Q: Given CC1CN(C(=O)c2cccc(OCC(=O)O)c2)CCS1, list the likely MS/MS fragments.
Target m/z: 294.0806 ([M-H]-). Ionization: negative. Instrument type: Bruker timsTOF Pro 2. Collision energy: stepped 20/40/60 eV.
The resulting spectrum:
strong (>30%): 236.076
medium (5-30%): 93.035 162.056 176.072 294.081
CCS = 165.3
